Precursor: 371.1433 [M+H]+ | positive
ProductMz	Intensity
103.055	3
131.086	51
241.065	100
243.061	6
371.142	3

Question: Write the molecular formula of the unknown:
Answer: C20H22N2O3S
Question: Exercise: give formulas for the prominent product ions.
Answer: 243.061 C13H11N2OS+; 131.086 C10H11+; 103.055 C8H7+
Question: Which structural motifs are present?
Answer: amide, aniline nitrogen, sulfonamide, benzene ring
Question: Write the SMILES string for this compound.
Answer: c1(C2(NC(=O)c3ccc(N4CCCS4(=O)=O)cc3)CCC2)ccccc1
Question: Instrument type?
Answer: Bruker timsTOF Pro 2
Question: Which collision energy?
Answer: 20 eV
Question: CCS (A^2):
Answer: 193.3
